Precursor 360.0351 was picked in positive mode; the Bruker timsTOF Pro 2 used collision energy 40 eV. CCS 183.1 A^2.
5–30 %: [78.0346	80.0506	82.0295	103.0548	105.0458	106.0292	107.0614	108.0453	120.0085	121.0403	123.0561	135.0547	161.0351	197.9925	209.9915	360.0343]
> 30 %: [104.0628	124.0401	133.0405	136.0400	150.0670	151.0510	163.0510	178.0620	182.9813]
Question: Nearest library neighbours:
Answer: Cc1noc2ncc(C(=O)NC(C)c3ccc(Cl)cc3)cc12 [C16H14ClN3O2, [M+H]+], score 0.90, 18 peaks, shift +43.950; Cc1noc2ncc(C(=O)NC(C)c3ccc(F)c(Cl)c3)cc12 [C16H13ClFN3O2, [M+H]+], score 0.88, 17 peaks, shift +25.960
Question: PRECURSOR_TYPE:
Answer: [M+H]+
Question: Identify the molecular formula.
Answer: C16H14BrN3O2
Question: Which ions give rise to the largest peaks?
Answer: 197.9925 C8H9BrN+, 182.9813 C8H8Br+, 178.0620 C8H8N3O2+, 163.0510 C8H7N2O2+, 150.0670 C7H8N3O+, 133.0405 C7H5N2O+, 105.0458 C6H5N2+, 104.0628 C8H8+
Question: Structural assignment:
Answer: Cc1noc2ncc(C(=O)NC(C)c3cccc(Br)c3)cc12
